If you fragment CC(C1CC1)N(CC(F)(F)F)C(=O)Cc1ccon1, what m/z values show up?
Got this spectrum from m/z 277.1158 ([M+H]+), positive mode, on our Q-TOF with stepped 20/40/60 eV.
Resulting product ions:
Ion m/z  height  Ion
209.0539  100  C7H8F3N2O2+
110.0245  77  C5H4NO2+
82.0297  38
100.0379  5  C2H5F3N+
277.1160  5  C12H16F3N2O2+
191.0440  4  C7H6F3N2O+
69.0708  3  C5H9+
Ion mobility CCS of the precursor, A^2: 157.8
